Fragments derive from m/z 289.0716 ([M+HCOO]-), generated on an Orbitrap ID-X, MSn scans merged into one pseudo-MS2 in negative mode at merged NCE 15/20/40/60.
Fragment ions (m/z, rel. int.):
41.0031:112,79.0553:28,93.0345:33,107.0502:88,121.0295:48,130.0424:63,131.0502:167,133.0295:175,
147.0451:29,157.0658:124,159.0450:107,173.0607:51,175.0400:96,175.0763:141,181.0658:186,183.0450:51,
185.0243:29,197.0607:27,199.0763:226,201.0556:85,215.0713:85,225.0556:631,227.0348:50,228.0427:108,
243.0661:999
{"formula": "C14H12O4", "np_class": "Shikimates and Phenylpropanoids > Stilbenoids", "smiles": "Oc1cc(O)cc(C=Cc2c(O)cccc2O)c1", "name": "Gnetol", "main_family": "Gnetaceae"}
